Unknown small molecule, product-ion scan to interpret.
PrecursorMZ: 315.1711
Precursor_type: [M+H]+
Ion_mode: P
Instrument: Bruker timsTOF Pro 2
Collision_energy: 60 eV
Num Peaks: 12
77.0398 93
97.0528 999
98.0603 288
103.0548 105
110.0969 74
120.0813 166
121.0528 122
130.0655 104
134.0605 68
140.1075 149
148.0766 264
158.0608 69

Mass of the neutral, [M+H]+ basis: 315.1711 - 1.0073 = 314.1638 Da
Mass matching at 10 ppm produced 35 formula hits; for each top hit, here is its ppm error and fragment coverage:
C18H22N2O3 +2.5 ppm, 96%
C12H23N6O2P +5.8 ppm, 97%
C11H19FN8O2 +7.4 ppm, 97%
C13H20F2N6O -9.0 ppm, 97%
Coverage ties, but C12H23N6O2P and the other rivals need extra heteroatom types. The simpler C18H22N2O3 is right (+2.5 ppm; RDBE 9).
Fragment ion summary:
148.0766 C9H10NO+, loss of C9H13NO2
140.1075 C8H14NO+, loss of C10H9NO2
121.0528 C7H7NO+, loss of C11H16NO2
120.0813 C8H10N+, loss of C10H13NO3
103.0548 C8H7+, loss of C10H16N2O3
98.0603 C5H8NO+, loss of C13H15NO2
97.0528 C5H7NO+, loss of C13H16NO2
Each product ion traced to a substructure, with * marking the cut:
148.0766 *Nc1ccc2c(c1)CCCO2
140.1075 *c1oc(CC(C)C)nc1C
98.0603 *Cc1nc(C)c(*)o1
97.0528 *Cc1nc(C)c(*)o1
Final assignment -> N-(3,4-dihydro-2H-1-benzopyran-6-yl)-4-methyl-2-(2-methylpropyl)-1,3-oxazole-5-carboxamide, C18H22N2O3, Cc1nc(CC(C)C)oc1C(=O)Nc1ccc2c(c1)CCCO2
